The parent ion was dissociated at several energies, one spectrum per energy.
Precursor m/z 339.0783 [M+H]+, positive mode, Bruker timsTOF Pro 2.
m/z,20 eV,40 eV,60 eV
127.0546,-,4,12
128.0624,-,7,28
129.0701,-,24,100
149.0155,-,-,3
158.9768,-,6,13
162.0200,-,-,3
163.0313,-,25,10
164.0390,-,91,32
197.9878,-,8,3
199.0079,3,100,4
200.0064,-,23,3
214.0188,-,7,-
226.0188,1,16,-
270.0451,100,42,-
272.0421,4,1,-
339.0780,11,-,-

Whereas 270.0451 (C13H14Cl2NO+) is the most intense fragment under gentle conditions, 129.0701 (C10H9+) prevails under harsh ones.
Main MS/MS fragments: 270.0451 C13H14Cl2NO+, 226.0188 C11H10Cl2N+, 199.0079 C10H9Cl2+, 164.0390 C10H9Cl+, 163.0313 C10H8Cl+, 158.9768 C7H5Cl2+, 129.0701 C10H9+, 128.0624 C10H8+
What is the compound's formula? C15H16Cl2N4O
Canonical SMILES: CC1c2cc(Cl)c(Cl)cc2CCN1C(=O)CCn1ccnn1
